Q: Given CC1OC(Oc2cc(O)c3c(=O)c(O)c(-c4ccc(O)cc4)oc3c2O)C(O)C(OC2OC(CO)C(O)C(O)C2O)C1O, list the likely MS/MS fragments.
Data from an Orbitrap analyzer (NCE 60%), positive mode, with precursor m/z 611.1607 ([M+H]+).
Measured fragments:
	85.0282: 42
	121.0282: 30
	169.0132: 58
	303.0499: 999
